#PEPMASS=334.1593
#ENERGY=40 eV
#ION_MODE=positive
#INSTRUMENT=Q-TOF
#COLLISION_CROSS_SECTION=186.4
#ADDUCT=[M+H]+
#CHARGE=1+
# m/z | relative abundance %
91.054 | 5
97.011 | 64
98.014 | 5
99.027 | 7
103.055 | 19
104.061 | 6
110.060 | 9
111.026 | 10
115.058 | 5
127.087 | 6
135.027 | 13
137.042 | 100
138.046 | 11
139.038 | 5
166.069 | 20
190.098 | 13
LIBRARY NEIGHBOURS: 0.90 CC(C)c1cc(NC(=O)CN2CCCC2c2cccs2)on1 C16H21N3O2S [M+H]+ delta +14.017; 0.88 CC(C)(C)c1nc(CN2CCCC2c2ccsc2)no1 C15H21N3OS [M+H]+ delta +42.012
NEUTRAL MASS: 333.1511
CANDIDATE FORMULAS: C10H23N9S2 (+0.7 ppm), C15H17F2N7 (+2.0 ppm), C17H23N3O2S (+2.8 ppm), C14H19N7O3 (-8.7 ppm); 47 CHNOPSFCl formulas within 10 ppm
FORMULA: C17H23N3O2S
RDBE: 8
SMILES: c1csc(C2CCCN2CC(=O)Nc2cc(C(C)(C)C)no2)c1
